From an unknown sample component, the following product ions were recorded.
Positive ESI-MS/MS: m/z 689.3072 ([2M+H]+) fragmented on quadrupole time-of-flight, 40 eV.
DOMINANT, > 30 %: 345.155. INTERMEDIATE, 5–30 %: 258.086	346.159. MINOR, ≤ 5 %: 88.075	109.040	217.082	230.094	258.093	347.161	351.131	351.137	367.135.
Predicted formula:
C17H20N4O4
Deduced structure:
Cn1cc(C(=O)Nc2ccc(OCC(=O)N3CCOCC3)cc2)cn1
Give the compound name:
1-methyl-N-{4-[2-(morpholin-4-yl)-2-oxoethoxy]phenyl}-1H-pyrazole-4-carboxamide
